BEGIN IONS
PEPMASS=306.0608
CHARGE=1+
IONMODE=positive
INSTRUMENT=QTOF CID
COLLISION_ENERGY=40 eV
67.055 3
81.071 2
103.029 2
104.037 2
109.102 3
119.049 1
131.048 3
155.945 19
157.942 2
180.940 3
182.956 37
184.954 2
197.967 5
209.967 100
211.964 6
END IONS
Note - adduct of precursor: [M+H]+. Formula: C14H16BrN3. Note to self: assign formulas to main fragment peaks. 209.967 C7H5BrN3+, 182.956 C6H4BrN2+, 155.945 C5H3BrN+. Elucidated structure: N#Cc1cc(Br)cnc1N1CCC12CCCCC2.
